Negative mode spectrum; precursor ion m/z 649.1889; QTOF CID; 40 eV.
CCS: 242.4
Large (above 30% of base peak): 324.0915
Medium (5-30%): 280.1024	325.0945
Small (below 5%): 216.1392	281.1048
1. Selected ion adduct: [2M-H]-
2. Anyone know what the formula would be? C15H19NO5S
3. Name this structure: 4-{2-[(1,1-dioxo-1lambda6-thian-4-yl)carbamoyl]ethyl}benzoic acid
4. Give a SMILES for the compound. O=C(CCc1ccc(C(=O)O)cc1)NC1CCS(=O)(=O)CC1
